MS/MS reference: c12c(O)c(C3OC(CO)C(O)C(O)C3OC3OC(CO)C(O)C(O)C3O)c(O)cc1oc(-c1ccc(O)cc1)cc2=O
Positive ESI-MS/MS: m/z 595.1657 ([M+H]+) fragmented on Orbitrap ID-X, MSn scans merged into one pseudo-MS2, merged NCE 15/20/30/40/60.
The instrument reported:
**high [30-100%]** 283.0603, 313.0708, 415.1021, 433.1126
**mid [5-30%]** 85.0282, 165.0182, 267.0653, 271.0602, 281.0812, 284.0682, 295.0602, 309.0761, 323.0916, 337.0706, 349.0704, 367.0808, 379.0810, 397.0917, 595.1650
**low [0-5%]** 121.0283
